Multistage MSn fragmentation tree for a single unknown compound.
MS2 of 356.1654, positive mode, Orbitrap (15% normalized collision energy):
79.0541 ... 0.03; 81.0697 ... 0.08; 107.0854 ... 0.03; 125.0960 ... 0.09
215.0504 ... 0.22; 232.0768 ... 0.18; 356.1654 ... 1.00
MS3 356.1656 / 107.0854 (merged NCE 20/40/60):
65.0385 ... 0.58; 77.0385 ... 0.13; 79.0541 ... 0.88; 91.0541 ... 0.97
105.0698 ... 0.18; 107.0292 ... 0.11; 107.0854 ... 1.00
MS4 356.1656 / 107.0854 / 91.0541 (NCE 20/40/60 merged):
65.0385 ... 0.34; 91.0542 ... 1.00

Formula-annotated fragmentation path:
C21H23FNO3+, minus C13H12FNO3 gives C8H11+, minus CH4 gives C7H7+
adduct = [M+H]+
formula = C21H22FNO3
smiles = c1cc(F)ccc1Oc1cccc(C(=O)NC2CCC23CCOCC3)c1
